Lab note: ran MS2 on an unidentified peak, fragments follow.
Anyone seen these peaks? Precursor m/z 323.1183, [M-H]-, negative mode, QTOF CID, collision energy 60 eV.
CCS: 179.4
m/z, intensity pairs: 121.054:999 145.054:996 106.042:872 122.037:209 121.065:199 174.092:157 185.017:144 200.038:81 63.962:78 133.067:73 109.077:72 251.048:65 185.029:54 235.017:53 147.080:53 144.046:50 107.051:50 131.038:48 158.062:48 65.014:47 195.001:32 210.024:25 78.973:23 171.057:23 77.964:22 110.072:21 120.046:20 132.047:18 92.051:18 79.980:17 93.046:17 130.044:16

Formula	C14H20N4O3S
Smiles	COc1ccc(S(=O)(=O)NCc2cn(C(C)C)nn2)c(C)c1
